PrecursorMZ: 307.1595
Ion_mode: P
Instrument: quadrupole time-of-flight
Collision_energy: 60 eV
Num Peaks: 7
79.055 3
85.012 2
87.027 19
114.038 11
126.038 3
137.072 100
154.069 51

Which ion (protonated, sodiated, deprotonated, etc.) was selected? [M+H]+. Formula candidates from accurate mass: C15H22N4OS (+2.6 ppm), C7H21ClF2N8O (+8.9 ppm), C12H18N8O2 (-10.0 ppm); 27 CHNOPSFCl formulas within 10 ppm. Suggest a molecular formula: C15H22N4OS. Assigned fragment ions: 154.069 C8H12NS+, 137.072 C7H9N2O+, 114.038 C5H8NS+. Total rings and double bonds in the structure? 7. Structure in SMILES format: Cc1nc(C(C)(C)NC(=O)c2c(C)nn(C)c2C)sc1C.
